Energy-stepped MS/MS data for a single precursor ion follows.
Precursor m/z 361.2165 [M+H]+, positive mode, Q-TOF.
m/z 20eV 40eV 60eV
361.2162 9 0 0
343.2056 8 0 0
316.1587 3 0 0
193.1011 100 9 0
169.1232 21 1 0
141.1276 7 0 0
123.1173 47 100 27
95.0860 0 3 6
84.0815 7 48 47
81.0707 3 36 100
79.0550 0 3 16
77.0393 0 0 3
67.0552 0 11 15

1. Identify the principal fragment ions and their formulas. 169.1232 C10H17O2+, 123.1173 C9H15+, 84.0815 C5H10N+, 81.0707 C6H9+, 79.0550 C6H7+, 67.0552 C5H7+
2. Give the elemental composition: C17H32N2O4S
3. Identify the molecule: 1-[2-(4-hydroxycyclohexyl)-2-methylpropanoyl]-N,N-dimethylpiperidine-3-sulfonamide
4. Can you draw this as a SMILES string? CN(C)S(=O)(=O)C1CCCN(C(=O)C(C)(C)C2CCC(O)CC2)C1
